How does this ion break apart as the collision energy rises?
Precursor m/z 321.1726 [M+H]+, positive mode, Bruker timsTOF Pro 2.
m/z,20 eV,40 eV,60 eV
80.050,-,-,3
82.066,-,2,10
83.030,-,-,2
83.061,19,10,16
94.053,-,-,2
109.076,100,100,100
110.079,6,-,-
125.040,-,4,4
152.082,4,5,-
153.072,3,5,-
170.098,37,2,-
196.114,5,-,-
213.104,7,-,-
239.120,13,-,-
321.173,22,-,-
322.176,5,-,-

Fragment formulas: 239.120 C12H16FN2O2+; 170.098 C9H13FNO+; 109.076 C6H9N2+; 83.061 C4H7N2+. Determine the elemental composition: C16H21FN4O2. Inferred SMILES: CC(COc1ccccc1F)NC(=O)NC(C)c1cnn(C)c1.
